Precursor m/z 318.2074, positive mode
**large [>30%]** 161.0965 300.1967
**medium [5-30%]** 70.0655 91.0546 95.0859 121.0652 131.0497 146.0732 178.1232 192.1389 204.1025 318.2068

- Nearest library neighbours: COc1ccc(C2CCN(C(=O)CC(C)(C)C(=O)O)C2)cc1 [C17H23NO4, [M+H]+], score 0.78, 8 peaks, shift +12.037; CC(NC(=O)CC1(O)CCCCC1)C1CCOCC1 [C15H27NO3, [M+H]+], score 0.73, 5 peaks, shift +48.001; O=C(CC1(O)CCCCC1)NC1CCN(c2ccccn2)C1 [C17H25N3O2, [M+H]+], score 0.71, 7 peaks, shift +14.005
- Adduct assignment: [M+H]+
- Write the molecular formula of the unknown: C19H27NO3
- Annotated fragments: 300.1967 C19H26NO2+, 192.1389 C12H18NO+, 161.0965 C11H13O+, 91.0546 C7H7+, 70.0655 C4H8N+
- Telltale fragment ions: 91.0546 = benzyl/tropylium, 70.0655 = pyrrolinium (proline/pyrrolidine immonium)
- Groups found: amide; alcohol; methoxy; benzene ring; pyrrolidine
- Output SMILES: COc1ccccc1C1CCCN1C(=O)CC1(O)CCCCC1
- Which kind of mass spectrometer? Bruker timsTOF Pro 2
- Which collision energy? 20/40/60 eV combined
- Collision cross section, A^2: 175.5
